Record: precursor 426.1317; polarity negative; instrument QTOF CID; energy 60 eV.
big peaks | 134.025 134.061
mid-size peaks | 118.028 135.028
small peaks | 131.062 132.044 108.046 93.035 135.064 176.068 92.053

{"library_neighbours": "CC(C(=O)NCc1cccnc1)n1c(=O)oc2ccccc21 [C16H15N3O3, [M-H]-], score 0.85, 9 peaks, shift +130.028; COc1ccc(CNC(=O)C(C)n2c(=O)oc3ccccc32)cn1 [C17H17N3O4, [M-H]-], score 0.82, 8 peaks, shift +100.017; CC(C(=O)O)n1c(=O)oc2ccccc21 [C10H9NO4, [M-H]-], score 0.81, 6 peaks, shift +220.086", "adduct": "[M+HCOO]-", "formula": "C20H19N3O5", "precursor_ion": "C21H20N3O7-", "fragments": "134.061 C8H8NO-, 134.025 C7H4NO2-, 118.028 C7H4NO-", "smiles": "C(CC(=O)N1CC(C(N)=O)Oc2ccccc21)Cn1c(=O)oc2ccccc21"}
